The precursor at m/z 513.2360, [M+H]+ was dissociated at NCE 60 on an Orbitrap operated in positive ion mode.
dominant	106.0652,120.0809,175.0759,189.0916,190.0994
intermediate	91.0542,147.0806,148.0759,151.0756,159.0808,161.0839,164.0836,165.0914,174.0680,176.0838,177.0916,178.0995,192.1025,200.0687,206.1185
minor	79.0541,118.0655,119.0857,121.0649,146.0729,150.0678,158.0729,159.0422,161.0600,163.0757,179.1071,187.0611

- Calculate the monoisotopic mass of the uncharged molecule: 512.2287
- Proposed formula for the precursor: C29H32F3N2O3+
- Major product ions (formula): 175.0759 C11H11O2+, 165.0914 C10H13O2+, 164.0836 C10H12O2+, 161.0839 C10H11NO+, 159.0808 C11H11O+, 148.0759 C9H10NO+, 120.0809 C8H10N+, 106.0652 C7H8N+
- Formula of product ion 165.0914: C10H13O2+
- What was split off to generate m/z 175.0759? C18H21F3N2O
- Top-ranked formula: C29H31F3N2O3
- RDB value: 14
- Groups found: amide, methoxy, tertiary amine, benzene ring, trifluoromethyl
- Which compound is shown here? Almorexant
- Give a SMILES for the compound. CNC(=O)C(c1ccccc1)N1CCc2cc(OC)c(OC)cc2C1CCc1ccc(C(F)(F)F)cc1
